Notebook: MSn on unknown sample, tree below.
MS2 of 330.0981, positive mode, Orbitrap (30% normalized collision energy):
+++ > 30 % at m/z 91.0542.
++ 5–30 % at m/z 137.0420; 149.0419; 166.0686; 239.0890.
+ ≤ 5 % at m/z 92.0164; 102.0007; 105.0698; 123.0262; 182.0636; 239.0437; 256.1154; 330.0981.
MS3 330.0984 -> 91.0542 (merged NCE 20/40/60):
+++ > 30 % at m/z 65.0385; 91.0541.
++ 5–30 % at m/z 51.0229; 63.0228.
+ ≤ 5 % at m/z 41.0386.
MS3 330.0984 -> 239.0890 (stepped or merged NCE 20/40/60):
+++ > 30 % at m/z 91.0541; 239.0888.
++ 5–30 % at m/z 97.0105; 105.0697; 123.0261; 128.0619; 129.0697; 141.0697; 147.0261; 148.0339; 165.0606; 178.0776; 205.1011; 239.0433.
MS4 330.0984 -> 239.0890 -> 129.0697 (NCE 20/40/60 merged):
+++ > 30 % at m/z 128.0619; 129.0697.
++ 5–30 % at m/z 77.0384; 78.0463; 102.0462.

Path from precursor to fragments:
C18H20NOS2+ -(C11H13NOS2)-> C7H7+
adduct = [M+H-H2O]+
formula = C18H21NO2S2
smiles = C1CCc2sccc2C1(O)CNC(=O)CSCc1ccccc1
